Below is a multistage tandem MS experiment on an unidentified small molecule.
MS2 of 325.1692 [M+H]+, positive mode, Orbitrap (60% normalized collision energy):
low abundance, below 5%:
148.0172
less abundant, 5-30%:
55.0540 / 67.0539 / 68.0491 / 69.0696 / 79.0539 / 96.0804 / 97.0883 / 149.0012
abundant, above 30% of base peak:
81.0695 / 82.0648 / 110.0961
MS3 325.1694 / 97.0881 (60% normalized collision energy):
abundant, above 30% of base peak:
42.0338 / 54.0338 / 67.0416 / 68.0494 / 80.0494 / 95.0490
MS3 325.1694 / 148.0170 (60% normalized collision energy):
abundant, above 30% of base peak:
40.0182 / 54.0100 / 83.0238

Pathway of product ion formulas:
C15H25N4O2S+, minus C9H14N3O2S gives C6H11N+
C15H25N4O2S+, minus C12H19N gives C3H6N3O2S+
1. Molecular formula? C15H24N4O2S
2. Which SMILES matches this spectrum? N1CCC(NS(=O)(=O)c2ccnn2CC2CCC2)C12CCC2
